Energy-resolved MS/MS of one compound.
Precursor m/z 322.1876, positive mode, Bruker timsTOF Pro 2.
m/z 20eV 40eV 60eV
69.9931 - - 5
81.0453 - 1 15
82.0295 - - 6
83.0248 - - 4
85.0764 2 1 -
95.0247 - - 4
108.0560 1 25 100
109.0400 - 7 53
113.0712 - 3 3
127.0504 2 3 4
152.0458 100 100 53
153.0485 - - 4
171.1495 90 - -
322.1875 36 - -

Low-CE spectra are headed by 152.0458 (C6H6N3O2+); high-CE spectra are headed by 108.0560 (C5H6N3+).
ADDUCT	[M+H]+
FORMULA	C15H23N5O3
SMILES	COc1nccc(NC(=O)N2CCN(C(=O)C(C)(C)C)CC2)n1
